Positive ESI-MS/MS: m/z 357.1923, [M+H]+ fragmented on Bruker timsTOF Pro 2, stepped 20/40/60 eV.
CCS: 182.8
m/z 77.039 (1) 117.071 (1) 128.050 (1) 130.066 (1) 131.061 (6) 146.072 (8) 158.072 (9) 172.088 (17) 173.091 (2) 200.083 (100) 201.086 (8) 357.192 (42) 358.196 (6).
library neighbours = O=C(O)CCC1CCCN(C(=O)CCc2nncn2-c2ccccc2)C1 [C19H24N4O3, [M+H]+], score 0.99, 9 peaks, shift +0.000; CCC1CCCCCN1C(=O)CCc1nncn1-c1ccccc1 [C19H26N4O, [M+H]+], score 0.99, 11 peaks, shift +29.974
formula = C19H24N4O3
precursor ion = C19H25N4O3+
fragments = 200.083 C11H10N3O+, 172.088 C10H10N3+, 158.072 C9H8N3+
groups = carboxylic acid; amide; benzene ring; piperidine
smiles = N1(C(=O)CCc2nncn2-c2ccccc2)CCCCC1CCC(=O)O
name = 3-{1-[3-(4-phenyl-4H-1,2,4-triazol-3-yl)propanoyl]piperidin-2-yl}propanoic acid
